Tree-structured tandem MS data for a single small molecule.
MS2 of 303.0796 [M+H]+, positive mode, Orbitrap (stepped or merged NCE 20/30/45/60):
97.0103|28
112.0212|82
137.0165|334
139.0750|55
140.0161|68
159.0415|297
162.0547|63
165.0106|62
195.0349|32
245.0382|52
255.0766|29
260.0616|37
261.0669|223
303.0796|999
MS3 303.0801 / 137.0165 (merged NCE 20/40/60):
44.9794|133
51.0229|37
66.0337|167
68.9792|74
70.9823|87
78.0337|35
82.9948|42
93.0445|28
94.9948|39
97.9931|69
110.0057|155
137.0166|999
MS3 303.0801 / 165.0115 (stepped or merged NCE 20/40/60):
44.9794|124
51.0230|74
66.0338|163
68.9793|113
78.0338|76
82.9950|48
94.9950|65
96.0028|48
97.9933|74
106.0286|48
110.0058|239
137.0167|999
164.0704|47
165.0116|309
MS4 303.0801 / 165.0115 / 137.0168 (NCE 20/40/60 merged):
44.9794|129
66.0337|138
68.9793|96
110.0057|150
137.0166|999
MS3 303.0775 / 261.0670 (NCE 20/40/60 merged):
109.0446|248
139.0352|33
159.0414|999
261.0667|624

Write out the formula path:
C15H15N2O3S+, minus C9H10O3 gives C6H5N2S+
C15H15N2O3S+, minus C8H10O2 gives C7H5N2OS+, minus CO gives C6H5N2S+
Elemental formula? C15H14N2O3S. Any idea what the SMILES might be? COc1ccc(Nc2nc(-c3ccoc3)cs2)c(OC)c1.
